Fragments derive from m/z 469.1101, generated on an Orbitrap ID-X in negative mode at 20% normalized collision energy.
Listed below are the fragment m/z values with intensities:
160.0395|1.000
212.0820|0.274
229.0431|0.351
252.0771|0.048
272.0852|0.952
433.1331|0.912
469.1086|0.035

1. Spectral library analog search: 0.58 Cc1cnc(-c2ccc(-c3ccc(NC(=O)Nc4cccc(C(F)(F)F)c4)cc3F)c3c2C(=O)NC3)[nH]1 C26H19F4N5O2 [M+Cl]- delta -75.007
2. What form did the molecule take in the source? [M+Cl]-
3. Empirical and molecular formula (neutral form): C23H22N4O3S
4. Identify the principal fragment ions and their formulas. 433.1331 C23H21N4O3S-
5. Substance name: N-PHENYL-6-({2-[2-(PHENYLFORMAMIDO)ACETAMIDO]ETHYL}SULFANYL)PYRIDINE-3-CARBOXAMIDE
6. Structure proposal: c1(C(=O)NCC(=O)NCCSc2ccc(C(=O)Nc3ccccc3)cn2)ccccc1
